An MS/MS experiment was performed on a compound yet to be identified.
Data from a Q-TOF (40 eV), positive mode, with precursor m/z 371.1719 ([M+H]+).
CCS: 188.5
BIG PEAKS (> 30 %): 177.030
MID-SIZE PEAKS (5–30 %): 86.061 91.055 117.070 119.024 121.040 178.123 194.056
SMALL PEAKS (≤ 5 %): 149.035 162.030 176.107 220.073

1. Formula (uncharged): C19H22N4O4
2. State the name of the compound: 3-benzyl-N-(5-carbamoyl-6-methoxypyridin-3-yl)morpholine-4-carboxamide
3. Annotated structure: COc1ncc(NC(=O)N2CCOCC2Cc2ccccc2)cc1C(N)=O
